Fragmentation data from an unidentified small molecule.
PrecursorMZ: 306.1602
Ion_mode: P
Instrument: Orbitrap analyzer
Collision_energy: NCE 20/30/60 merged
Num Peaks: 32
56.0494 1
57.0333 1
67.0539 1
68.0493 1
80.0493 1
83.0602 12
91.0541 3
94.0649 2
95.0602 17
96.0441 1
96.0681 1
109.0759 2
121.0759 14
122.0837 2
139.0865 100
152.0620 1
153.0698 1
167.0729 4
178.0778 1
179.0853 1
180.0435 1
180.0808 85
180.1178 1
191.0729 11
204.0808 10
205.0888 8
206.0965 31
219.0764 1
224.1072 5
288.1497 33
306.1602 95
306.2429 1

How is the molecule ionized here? [M+H]+. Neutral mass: 305.1528. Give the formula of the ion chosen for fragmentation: C19H20N3O+. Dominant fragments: 288.1497 C19H18N3+, 206.0965 C15H12N+, 180.0808 C13H10N+, 139.0865 C7H11N2O+, 95.0602 C5H7N2+. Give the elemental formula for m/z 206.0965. C15H12N+. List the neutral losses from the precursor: H2O (water) to 288.1497. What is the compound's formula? C19H19N3O. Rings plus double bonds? 12. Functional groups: alcohol, benzene ring, indole, pyrazole. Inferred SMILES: Cc1ccn(CC(O)Cn2c3ccccc3c3ccccc32)n1.
